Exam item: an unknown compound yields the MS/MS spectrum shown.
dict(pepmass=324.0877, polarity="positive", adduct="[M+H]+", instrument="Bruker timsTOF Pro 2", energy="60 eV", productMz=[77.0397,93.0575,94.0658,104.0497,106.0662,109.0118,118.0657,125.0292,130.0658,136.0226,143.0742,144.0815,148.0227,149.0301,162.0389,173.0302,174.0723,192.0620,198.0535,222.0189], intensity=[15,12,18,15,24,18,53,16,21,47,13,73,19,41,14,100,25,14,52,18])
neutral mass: 323.0803
formula: C13H16F3NO3S
name: 1-[2-(ethanesulfonyl)phenyl]-3-(trifluoromethyl)pyrrolidin-3-ol
smiles: CCS(=O)(=O)c1ccccc1N1CCC(O)(C(F)(F)F)C1
